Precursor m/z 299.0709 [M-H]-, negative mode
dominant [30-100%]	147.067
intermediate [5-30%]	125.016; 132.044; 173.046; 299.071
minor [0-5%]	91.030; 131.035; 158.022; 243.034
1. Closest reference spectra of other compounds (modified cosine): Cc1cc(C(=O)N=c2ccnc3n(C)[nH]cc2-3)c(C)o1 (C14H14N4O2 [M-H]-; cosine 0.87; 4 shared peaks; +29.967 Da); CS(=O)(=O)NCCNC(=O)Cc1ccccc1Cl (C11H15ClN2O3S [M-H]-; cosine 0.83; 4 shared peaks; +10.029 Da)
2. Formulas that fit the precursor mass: C15H13ClN4O (+1.3 ppm), C8H9F5N6O (+7.9 ppm), C8H7F3N10 (-8.5 ppm), C12H17ClN4OS (-9.9 ppm); 58 CHNOPSFCl formulas within 10 ppm
3. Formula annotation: C15H13ClN4O
4. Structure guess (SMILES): Cc1cc(Cl)ccc1C(=O)N=c1ccnc2n(C)[nH]cc1-2
5. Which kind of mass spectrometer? Bruker timsTOF Pro 2
6. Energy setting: 40 eV
7. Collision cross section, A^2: 170.3
